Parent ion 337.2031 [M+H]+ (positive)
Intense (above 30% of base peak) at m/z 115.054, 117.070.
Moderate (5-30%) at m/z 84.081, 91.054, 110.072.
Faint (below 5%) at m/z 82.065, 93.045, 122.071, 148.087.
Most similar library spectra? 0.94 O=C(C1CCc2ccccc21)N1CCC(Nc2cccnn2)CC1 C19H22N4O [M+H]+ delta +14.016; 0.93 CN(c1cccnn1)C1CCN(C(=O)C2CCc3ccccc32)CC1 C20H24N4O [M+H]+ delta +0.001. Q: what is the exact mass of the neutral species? 336.1950. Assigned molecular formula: C20H24N4O. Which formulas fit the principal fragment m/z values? 117.070 C9H9+, 115.054 C9H7+, 110.072 C5H8N3+, 91.054 C7H7+, 84.081 C5H10N+. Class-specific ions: 91.054 = benzyl/tropylium, 84.081 = tetrahydropyridinium (piperidine type). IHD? 11. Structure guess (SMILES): Cc1ccc(NC2CCN(C(=O)C3CCc4ccccc43)CC2)nn1. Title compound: N-[1-(2,3-dihydro-1H-indene-1-carbonyl)piperidin-4-yl]-6-methylpyridazin-3-amine. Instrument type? Bruker timsTOF Pro 2. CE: 60 eV. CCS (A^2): 172.7.
